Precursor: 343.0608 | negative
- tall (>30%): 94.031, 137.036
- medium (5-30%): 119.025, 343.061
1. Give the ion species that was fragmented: [M-H]-
2. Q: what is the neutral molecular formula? C16H13ClN4O3
3. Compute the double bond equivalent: 12
4. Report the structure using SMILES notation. O=C(NCCc1nc(-c2cccc(Cl)c2)no1)c1ccc(O)nc1
5. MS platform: Bruker timsTOF Pro 2
6. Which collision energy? 20/40/60 eV combined
7. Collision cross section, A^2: 185.8
